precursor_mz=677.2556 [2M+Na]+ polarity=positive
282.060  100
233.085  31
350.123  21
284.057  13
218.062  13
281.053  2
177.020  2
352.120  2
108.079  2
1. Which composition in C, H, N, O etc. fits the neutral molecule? C16H25NO2S2
2. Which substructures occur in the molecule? amide, thiophene
3. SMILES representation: C1CCC(S(=O)CC(=O)NC(c2cccs2)C(C)(C)C)C1
4. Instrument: Bruker timsTOF Pro 2
5. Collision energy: 60 eV
6. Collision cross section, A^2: 261.4
